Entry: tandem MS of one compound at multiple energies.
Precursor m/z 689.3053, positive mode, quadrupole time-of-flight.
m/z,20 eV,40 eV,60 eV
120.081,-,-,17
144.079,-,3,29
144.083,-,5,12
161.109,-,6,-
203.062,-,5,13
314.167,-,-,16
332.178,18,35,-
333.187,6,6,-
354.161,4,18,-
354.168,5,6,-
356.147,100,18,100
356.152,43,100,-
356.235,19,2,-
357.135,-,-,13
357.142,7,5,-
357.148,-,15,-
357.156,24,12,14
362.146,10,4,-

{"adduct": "[2M+Na]+", "formula": "C19H19N5O", "smiles": "Cc1cc(N2CCCC3(C=Cc4ccccc4O3)C2)n2ncnc2n1", "name": "1'-{5-methyl-[1,2,4]triazolo[1,5-a]pyrimidin-7-yl}spiro[chromene-2,3'-piperidine]"}
